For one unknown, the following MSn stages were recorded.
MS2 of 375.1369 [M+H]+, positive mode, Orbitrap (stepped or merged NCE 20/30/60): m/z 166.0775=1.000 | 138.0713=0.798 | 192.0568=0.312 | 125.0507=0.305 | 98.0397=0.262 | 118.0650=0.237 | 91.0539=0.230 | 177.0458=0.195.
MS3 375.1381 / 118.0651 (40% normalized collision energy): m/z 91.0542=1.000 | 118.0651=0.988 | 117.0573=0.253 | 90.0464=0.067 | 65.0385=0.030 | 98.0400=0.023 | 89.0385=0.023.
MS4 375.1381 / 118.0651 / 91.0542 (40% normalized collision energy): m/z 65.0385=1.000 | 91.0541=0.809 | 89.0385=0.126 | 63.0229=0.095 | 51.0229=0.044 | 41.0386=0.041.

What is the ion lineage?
C17H17F2N6O2+, minus C9H9F2N5O2 gives C8H8N+, minus CHN gives C7H7+
Question: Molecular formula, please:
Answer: C17H16F2N6O2
Question: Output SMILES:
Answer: Cc1nnnn1-c1cc(NC(=O)NCC(O)c2ccc(F)cc2)ccc1F
